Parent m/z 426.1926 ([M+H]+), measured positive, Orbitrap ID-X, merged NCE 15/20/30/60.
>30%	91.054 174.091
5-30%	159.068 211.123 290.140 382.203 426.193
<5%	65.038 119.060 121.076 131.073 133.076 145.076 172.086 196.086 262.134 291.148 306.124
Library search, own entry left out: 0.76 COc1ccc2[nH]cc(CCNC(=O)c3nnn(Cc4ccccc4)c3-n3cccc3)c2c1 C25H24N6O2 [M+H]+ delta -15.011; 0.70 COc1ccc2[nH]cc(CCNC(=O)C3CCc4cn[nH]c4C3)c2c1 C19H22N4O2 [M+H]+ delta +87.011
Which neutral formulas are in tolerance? C25H31NOS2 (+1.5 ppm), C11H26F3N7O7 (+1.7 ppm), C22H27ClF3N3 (+1.8 ppm), C13H31F3N5O3PS (+3.7 ppm), C24H28ClN3O2 (-4.0 ppm); 61 CHNOPSFCl formulas within 5 ppm
Which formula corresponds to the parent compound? C24H28ClN3O2
Formula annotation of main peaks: 382.203 C23H29ClN3+, 211.123 C14H15N2+, 174.091 C11H12NO+, 121.076 C7H9N2+, 91.054 C7H7+
Canonical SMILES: COc1ccc2c(c1)c(CN1CCC(C(=O)NCc3ccccc3Cl)CC1)cn2C
Compound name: N-[(2-CHLOROPHENYL)METHYL]-1-[(5-METHOXY-1-METHYL-1H-INDOL-3-YL)METHYL]PIPERIDINE-4-CARBOXAMIDE
